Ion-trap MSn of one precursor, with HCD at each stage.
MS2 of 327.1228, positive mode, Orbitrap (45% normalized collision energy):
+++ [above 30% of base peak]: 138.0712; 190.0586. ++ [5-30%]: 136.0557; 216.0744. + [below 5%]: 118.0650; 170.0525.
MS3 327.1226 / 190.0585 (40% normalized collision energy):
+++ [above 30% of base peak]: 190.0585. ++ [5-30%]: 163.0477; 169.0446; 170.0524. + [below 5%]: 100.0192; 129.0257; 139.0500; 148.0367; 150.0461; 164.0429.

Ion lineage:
C15H15F4N4+, minus C8H8FN gives C7H7F3N3+
Name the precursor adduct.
[M+H]+
Which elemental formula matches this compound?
C15H14F4N4
Structure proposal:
Fc1ccc(N2CCN(c3nccc(C(F)(F)F)n3)CC2)cc1
